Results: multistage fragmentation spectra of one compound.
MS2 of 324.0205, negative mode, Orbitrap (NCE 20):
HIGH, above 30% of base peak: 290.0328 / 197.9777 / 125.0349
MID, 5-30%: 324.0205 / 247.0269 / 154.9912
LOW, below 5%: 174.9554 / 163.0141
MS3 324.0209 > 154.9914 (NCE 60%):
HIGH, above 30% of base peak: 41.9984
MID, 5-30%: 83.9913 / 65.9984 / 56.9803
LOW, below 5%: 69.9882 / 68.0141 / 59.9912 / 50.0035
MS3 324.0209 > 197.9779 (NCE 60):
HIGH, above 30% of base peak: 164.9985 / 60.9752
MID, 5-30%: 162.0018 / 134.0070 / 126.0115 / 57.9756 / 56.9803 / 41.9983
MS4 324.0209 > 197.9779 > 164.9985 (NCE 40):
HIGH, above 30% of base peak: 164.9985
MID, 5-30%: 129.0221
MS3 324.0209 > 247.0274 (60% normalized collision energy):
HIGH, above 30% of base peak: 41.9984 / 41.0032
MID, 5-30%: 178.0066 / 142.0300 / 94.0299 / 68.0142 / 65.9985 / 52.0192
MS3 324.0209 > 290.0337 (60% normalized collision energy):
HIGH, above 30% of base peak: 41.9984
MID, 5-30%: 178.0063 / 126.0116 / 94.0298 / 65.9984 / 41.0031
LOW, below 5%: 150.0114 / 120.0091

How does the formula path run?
C13H11ClN3O3S- -(C8H8ClNO)-> C5H3N2O2S-
C13H11ClN3O3S- -(C5H6N2O2)-> C8H5ClNOS- -(HS)-> C8H4ClNO-
C13H11ClN3O3S- -(H2S)-> C13H9ClN3O3-
Q: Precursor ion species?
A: [M-H]-
Q: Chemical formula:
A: C13H12ClN3O3S
Q: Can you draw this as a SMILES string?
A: [nH]1c(=O)cc(CSCC(=O)Nc2ccc(Cl)cc2)[nH]c1=O
